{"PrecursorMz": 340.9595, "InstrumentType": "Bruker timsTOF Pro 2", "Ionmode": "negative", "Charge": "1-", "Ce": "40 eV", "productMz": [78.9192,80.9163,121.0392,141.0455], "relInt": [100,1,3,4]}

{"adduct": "[M-H]-", "neutral_mass": "341.9674", "formula": "C12H11BrN2O3S", "diagnostic_ions": "78.9192 = bromide", "groups": "methoxy; sulfonamide; benzene ring; pyridine; aryl bromide", "smiles": "COc1ccnc(NS(=O)(=O)c2ccccc2Br)c1"}
